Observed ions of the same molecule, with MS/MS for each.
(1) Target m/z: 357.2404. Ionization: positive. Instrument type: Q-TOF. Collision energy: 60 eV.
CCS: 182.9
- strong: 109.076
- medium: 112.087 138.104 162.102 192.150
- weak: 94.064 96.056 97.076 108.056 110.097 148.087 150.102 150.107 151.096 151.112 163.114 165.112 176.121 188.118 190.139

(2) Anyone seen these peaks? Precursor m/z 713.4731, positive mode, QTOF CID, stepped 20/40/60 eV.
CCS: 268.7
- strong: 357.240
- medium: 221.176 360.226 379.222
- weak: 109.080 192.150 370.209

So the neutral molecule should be 356.2331 from 357.2404 as [M+H]+; 356.2329 from 713.4731 as [2M+H]+.
- What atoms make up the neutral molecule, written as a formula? C19H28N6O
- Main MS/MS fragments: from the [M+H]+ precursor, 192.150 C11H18N3+; 162.102 C9H12N3+; 138.104 C7H12N3+; 112.087 C5H10N3+; 109.076 C6H9N2+
- SMILES: Cc1c(CC(=O)N2CC(c3nc(C(C)C)n[nH]3)C(C3CC3)C2)cnn1C
